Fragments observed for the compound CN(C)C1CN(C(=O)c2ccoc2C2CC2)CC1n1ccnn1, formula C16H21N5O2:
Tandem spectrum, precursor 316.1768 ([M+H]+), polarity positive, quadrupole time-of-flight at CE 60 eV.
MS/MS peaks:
strong (>30%): 77.0391 79.0547 107.0496
medium (5-30%): 81.0452
weak (<5%): 95.0609 96.0684 109.0764 121.0289 135.0447
